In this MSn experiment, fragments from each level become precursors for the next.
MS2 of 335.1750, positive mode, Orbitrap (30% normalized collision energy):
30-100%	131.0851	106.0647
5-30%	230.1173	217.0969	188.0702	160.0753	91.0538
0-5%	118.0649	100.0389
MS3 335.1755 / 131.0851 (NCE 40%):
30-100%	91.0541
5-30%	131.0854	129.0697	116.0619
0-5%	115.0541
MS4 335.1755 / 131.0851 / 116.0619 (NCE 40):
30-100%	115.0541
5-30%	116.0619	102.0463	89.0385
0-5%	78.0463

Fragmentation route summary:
C21H23N2O2+, minus C11H12N2O2 gives C10H11+, minus CH3 gives C9H8+
1. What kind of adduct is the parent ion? [M+H]+
2. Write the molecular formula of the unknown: C21H22N2O2
3. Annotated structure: O=C(NCC1CC1c1ccccc1)C1CC(=O)N(c2ccccc2)C1
